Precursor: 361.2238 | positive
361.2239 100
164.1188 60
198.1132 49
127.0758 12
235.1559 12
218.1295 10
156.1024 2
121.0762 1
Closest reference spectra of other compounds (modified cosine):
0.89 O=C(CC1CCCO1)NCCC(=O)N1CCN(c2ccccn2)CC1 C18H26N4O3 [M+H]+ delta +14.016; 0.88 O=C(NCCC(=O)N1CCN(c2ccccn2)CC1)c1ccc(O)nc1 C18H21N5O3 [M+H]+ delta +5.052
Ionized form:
[M+H]+
Monoisotopic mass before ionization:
360.2161
Top-ranked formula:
C19H28N4O3
Best-matching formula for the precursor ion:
C19H29N4O3+
Major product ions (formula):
198.1132 C10H16NO3+, 164.1188 C9H14N3+, 127.0758 C7H11O2+
Annotated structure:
O=C(CCC1CCCO1)NCCC(=O)N1CCN(c2ccccn2)CC1
Which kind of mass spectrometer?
Bruker timsTOF Pro 2
CE:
20 eV
CCS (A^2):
177.8
